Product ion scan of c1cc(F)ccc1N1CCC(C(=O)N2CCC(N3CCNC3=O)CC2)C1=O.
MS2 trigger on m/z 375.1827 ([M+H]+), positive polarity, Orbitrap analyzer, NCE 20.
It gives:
170.129 / 100 <C8H16N3O+>, 375.182 / 45 <C19H24FN4O3+>, 152.118 / 12 <C8H14N3+>, 206.061 / 12 <C11H9FNO2+>, 289.135 / 8 <C16H18FN2O2+>, 235.088 / 3 <C12H12FN2O2+>, 84.081 / 2 <C5H10N+>
